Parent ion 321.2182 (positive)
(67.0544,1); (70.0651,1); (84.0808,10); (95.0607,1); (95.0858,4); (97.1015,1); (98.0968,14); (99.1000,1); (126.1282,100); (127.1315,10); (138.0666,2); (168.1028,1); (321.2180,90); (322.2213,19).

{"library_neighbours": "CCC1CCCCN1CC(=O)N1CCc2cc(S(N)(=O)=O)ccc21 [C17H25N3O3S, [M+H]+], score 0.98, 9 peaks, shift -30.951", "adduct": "[M+H]+", "neutral_mass": "320.2100", "formula": "C18H28N2O3", "groups": "amide, methoxy, tertiary amine, benzene ring, piperidine", "name": "2-(2-ethylpiperidin-1-yl)-N-[2-(2-methoxyphenoxy)ethyl]acetamide", "smiles": "c1cccc(OC)c1OCCNC(=O)CN1CCCCC1CC", "instrument": "Bruker timsTOF Pro 2", "collision_energy": "20/40/60 eV combined", "ccs": "175.7"}
